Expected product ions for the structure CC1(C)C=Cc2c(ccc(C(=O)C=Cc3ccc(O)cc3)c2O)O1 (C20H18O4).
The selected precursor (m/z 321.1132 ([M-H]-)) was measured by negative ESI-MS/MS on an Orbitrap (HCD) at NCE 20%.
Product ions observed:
strong (>30%): 321.112 [C20H17O4-]
medium (5-30%): 119.050 [C8H7O-] 201.055 [C12H9O3-]
